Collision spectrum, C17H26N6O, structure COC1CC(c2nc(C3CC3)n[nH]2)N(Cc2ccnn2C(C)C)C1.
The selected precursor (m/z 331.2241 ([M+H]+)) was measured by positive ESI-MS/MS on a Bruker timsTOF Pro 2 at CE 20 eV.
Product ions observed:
331.224=1.000
123.093=0.483
207.125=0.388
222.159=0.155
221.141=0.119
232.156=0.115
81.046=0.073
175.099=0.041
190.099=0.037
289.178=0.024
CCS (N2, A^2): 179.9
